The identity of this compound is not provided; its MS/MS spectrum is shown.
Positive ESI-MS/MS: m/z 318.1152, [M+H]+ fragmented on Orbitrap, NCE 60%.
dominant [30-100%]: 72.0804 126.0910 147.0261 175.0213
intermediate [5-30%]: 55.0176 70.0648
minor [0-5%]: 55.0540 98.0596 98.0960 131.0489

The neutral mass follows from [M+H]+ as 318.1152 - 1.0073 = 317.1079 Da.
Formula: C17H19NO3S, -2.0 ppm, RDBE 9 (one of 25 candidates at 5 ppm).
Subformula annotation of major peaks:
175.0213 C10H7OS+, loss of C7H13NO2
147.0261 C9H7S+, loss of C8H13NO3
126.0910 C7H12NO+, loss of C10H8O2S
72.0804 C4H10N+, loss of C13H10O3S
70.0648 C4H8N+, loss of C13H12O3S; pyrrolinium (proline/pyrrolidine immonium)
55.0176 C3H3O+, loss of C14H17NO2S
Each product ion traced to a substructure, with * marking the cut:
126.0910 *CCC(=O)N1CCCC1
72.0804 *N1CCCC1
70.0648 *N1CCCC1
55.0176 *CCC(*)=O
Answer: C17H19NO3S, O=C(CCS(=O)(=O)c1ccc2ccccc2c1)N1CCCC1
